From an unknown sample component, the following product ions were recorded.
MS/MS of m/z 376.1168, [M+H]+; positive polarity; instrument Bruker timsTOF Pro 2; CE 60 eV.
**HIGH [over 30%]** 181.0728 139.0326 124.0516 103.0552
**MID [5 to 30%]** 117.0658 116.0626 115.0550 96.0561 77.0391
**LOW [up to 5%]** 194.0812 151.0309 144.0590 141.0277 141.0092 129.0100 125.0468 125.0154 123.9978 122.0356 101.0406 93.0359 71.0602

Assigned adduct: [M+H]+. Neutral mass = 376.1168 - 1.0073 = 375.1095 Da.
Formula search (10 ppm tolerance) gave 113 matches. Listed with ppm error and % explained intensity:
C16H18N5O4P -0.3 ppm, 99%
C17H18ClN5O3 -0.8 ppm, 99%
C15H14FN7O4 +1.0 ppm, 99%
C13H16F3N7OS +1.6 ppm, 99%
Fragments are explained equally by C17H18ClN5O3 and C16H18N5O4P; identified formula C17H18ClN5O3 (-0.8 ppm, RDBE 11).
Here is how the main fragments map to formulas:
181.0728 C7H9N4O2+, loss of C10H10ClNO
139.0326 C8H8Cl+, loss of C9H11N5O3
103.0552 C8H7+, loss of C9H12ClN5O3
101.0406 C8H5+, loss of C9H14ClN5O3
77.0391 C6H5+, loss of C11H14ClN5O3; phenyl
Annotated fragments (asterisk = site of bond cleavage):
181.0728 *n1cnc2c1c(=O)n(C)c(=O)n2C
139.0326 *C(C)c1cccc(Cl)c1
103.0552 *c1cccc(C(*)C)c1
101.0406 *c1cccc(C(*)C)c1
The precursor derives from N-[1-(3-chlorophenyl)ethyl]-2-(1,3-dimethyl-2,6-dioxo-2,3,6,7-tetrahydro-1H-purin-7-yl)acetamide (C17H18ClN5O3), SMILES CC(NC(=O)Cn1cnc2c1c(=O)n(C)c(=O)n2C)c1cccc(Cl)c1.
